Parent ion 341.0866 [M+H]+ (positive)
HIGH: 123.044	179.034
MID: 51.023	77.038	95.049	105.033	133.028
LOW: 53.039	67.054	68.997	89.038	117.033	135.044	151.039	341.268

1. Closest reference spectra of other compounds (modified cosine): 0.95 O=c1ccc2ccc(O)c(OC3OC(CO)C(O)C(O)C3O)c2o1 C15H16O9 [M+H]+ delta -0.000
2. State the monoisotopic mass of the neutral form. 340.0794
3. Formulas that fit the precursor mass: C9H14F6N4OS (+0.2 ppm), C15H16O9 (-0.3 ppm), C11H16Cl2F2N6 (+3.4 ppm), C14H20ClF2O3P (-3.9 ppm), C14H19F3O2S2 (+4.3 ppm); 49 CHNOPSFCl formulas within 5 ppm
4. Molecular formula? C15H16O9
5. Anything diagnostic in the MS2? 77.038 = phenyl
6. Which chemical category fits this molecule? Coumarins and derivatives
7. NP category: Shikimates and Phenylpropanoids > Coumarins
8. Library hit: Cichoriin
9. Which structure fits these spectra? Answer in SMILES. O=c1ccc2cc(O)c(OC3OC(CO)C(O)C(O)C3O)cc2o1
10. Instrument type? Orbitrap ID-X, MSn scans merged into one pseudo-MS2
11. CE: stepped or merged NCE 20/30/40/45/60
